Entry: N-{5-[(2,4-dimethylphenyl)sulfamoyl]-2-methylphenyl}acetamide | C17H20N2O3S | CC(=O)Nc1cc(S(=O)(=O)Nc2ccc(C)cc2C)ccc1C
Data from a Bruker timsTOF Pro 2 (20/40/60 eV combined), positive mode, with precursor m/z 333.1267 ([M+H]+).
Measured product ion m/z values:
peakList <- data.frame(m_z = c(106.0658, 120.0814, 121.0892, 269.1658),
  ab = c(29, 24, 100, 2),
  assignment = c("C7H8N+", "C8H10N+", "C8H11N+", NA))
Collision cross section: 168.4
